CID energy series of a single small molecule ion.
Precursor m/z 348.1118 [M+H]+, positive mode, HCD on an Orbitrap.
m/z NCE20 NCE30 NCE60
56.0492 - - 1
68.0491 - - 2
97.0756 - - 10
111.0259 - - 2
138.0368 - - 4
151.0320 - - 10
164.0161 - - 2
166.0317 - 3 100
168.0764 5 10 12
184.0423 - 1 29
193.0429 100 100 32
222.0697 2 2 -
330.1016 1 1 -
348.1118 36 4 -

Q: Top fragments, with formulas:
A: 193.0429 C9H9N2OS+, 168.0764 C7H10N3O2+
Q: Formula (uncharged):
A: C15H17N5O3S
Q: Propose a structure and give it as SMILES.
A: Cc1sc2nc(CN3CCN4C(=O)NC(=O)C4C3)[nH]c(=O)c2c1C
